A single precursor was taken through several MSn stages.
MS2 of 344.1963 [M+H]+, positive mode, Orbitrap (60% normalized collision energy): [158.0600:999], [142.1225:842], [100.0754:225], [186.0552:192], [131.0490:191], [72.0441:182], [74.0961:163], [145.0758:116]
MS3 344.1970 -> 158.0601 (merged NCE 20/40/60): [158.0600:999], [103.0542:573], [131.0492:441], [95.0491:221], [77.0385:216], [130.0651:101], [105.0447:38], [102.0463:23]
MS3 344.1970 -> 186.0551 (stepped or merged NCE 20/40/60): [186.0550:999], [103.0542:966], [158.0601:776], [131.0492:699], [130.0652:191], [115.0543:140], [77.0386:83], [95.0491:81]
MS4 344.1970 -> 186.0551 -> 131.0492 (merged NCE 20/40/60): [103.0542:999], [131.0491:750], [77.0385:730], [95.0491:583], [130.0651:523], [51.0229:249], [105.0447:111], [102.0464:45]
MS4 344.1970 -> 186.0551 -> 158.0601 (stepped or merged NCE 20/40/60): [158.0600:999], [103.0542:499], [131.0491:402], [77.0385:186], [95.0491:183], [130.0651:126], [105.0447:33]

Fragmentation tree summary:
C19H26N3O3+ -(C9H18N2O2)-> C10H8NO+
C19H26N3O3+ -(C8H18N2O)-> C11H8NO2+ -(C2HNO)-> C9H7O+
C19H26N3O3+ -(C8H18N2O)-> C11H8NO2+ -(CO)-> C10H8NO+
- Write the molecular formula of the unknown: C19H25N3O3
- What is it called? N,N-diethyl-4-[2-(1-oxo-1,2-dihydroisoquinolin-3-yl)acetamido]butanamide
- SMILES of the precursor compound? C(=O)(Cc1cc2ccccc2c(=O)[nH]1)NCCCC(=O)N(CC)CC
